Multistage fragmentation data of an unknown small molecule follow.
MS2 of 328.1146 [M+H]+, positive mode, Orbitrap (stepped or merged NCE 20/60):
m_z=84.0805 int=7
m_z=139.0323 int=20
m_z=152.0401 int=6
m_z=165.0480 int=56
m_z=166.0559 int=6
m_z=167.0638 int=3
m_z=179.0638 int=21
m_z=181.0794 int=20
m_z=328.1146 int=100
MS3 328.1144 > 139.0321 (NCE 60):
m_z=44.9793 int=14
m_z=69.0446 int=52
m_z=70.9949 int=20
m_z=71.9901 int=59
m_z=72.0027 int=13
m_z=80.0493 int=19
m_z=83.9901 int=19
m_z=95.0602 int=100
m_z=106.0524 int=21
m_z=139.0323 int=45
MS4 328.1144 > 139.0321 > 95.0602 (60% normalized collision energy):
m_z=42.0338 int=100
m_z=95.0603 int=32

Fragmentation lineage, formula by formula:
C14H22N3O2S2+ -(C8H15NO2S)-> C6H7N2S+ -(CS)-> C5H7N2+
Assigned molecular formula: C14H21N3O2S2
Give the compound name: 1-{[2-METHYL-6-(PROPAN-2-YL)IMIDAZO[2,1-B][1,3]THIAZOL-5-YL]SULFONYL}PIPERIDINE
Output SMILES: c1(C)cn2c(S(=O)(=O)N3CCCCC3)c(C(C)C)nc2s1
